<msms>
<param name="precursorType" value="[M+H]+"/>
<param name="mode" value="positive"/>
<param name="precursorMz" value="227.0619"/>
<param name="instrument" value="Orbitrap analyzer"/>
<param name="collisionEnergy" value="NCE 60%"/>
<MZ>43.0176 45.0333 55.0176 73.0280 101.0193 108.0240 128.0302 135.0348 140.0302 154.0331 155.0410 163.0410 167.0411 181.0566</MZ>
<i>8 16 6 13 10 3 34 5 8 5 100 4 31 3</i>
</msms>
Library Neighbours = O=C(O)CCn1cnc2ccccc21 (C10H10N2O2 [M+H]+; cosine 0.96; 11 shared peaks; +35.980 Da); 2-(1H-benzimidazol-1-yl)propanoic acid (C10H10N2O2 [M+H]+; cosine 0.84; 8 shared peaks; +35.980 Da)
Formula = C10H8F2N2O2
Neutral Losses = C2H4O2 (acetic acid) to 167.0411
Rdbe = 7
Groups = carboxylic acid, benzene ring, imidazole, aryl fluoride
Smiles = c12cc(F)c(F)cc1ncn2CCC(=O)O
